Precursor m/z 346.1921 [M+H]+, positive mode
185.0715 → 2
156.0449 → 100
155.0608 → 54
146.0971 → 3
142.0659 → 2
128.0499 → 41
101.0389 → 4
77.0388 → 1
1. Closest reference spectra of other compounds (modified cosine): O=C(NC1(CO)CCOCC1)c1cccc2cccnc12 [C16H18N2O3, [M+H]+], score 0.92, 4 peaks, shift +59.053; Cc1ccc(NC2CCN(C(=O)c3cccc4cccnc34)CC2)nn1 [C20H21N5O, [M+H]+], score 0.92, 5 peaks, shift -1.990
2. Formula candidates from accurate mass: C22H23N3O (+2.1 ppm), C20H28NO2P (-2.7 ppm), C11H25F2N5O5 (+7.1 ppm); 37 CHNOPSFCl formulas within 10 ppm
3. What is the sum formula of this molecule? C22H23N3O
4. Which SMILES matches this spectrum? c1cccc2c1CN(CCCNC(=O)c1cccc3cccnc13)CC2
5. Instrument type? Bruker timsTOF Pro 2
6. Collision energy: 60 eV
7. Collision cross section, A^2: 184.5
